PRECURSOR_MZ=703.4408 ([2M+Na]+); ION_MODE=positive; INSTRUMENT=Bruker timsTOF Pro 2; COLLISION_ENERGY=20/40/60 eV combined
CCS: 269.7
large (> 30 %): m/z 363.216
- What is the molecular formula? C20H28N4O
